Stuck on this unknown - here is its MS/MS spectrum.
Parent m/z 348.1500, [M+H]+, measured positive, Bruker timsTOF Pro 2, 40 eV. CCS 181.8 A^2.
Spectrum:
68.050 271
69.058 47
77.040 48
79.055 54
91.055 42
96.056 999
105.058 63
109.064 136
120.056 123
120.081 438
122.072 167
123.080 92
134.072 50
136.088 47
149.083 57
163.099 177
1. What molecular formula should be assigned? C16H21N5O2S
2. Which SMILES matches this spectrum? CN(C)c1cccc(S(=O)(=O)N2CCN(c3cnccn3)CC2)c1
3. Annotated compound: N,N-dimethyl-3-{[4-(pyrazin-2-yl)piperazin-1-yl]sulfonyl}aniline
